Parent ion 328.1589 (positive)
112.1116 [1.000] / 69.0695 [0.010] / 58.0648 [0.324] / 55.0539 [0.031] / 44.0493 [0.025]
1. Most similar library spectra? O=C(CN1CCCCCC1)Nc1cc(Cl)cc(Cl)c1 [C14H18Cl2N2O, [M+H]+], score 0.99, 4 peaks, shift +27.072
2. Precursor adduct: [M+H]+
3. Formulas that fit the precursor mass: C17H21N5S (-0.4 ppm), C16H23ClFN3O (+0.8 ppm), C9H25N7O2S2 (+1.6 ppm), C12H25NO9 (-4.0 ppm); 17 CHNOPSFCl formulas within 5 ppm
4. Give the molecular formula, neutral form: C17H21N5S
5. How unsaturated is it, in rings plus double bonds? 10
6. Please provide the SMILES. c1ccc(-c2nnc3sc(CCN4CCCCCC4)nn23)cc1
7. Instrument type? Orbitrap ID-X
8. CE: NCE 60
